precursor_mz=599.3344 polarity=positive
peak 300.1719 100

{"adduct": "[2M+H]+", "formula": "C17H21N3O2", "instrument": "Bruker timsTOF Pro 2", "collision_energy": "20 eV"}
